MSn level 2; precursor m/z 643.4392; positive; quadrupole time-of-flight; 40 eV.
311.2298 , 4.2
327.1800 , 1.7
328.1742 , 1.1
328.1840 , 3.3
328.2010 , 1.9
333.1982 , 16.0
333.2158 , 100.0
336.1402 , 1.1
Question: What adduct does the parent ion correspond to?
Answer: [2M+Na]+
Question: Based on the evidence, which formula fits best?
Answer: C17H30N2O3
Question: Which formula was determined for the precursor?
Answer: C34H60N4NaO6+
Question: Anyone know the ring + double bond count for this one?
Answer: 4
